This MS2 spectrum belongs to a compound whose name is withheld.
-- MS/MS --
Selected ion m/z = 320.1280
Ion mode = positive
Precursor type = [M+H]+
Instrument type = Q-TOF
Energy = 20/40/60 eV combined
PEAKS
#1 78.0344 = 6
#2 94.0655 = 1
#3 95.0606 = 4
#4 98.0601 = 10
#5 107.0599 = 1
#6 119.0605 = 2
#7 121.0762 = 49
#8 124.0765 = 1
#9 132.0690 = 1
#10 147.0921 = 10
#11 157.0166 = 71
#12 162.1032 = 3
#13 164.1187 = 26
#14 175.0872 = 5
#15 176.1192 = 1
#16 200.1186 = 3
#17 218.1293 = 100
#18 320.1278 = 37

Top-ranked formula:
C15H18ClN5O
Annotated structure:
O=C(CCn1cc(Cl)cn1)N1CCN(c2ccccn2)CC1
Annotated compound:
3-(4-chloro-1H-pyrazol-1-yl)-1-[4-(pyridin-2-yl)piperazin-1-yl]propan-1-one
